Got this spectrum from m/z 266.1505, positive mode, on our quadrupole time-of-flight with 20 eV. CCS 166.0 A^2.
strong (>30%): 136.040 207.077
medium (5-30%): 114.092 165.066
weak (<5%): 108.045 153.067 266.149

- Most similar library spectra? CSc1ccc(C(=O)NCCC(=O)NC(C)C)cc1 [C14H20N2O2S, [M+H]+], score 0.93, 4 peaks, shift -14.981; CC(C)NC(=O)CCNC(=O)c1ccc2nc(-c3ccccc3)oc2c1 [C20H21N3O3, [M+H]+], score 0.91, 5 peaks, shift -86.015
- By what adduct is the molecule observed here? [M+H]+
- Possible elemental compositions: C13H19N3O3 (+2.2 ppm), C11H21F2N3S (+3.0 ppm), C7H20N7O2P (+6.1 ppm), C13H19F4N (-8.1 ppm); 10 CHNOPSFCl formulas within 10 ppm
- Which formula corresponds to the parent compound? C13H19N3O3
- Give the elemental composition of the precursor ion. C13H20N3O3+
- Mass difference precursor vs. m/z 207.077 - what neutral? C3H9N
- Proposed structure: CCCNC(=O)CCNC(=O)c1ccc(OC)nc1
- What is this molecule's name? 3-[(6-methoxypyridin-3-yl)formamido]-N-propylpropanamide
